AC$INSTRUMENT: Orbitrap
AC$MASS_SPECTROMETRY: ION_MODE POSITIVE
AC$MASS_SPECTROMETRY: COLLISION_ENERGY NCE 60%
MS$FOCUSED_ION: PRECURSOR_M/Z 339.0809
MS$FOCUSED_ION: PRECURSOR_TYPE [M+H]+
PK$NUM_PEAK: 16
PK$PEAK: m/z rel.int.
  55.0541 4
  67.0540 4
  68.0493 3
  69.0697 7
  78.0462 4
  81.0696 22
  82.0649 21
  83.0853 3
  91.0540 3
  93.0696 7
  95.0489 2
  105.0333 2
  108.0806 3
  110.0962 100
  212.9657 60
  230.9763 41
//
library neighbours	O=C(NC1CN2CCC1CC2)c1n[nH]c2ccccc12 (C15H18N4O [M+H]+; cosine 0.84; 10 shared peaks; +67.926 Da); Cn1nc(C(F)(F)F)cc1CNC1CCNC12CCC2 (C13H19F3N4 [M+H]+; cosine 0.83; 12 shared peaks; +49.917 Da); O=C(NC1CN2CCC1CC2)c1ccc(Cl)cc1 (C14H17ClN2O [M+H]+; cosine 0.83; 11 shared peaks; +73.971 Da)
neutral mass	338.0742
formula	C14H19BrN4O
groups	amide, secondary amine, pyrrolidine, pyrazole, aryl bromide
smiles	C1CCC2NCCC12NC(=O)c1nn2c(c1Br)CCC2
name	3-bromo-N-{octahydrocyclopenta[b]pyrrol-3a-yl}-4H,5H,6H-pyrrolo[1,2-b]pyrazole-2-carboxamide
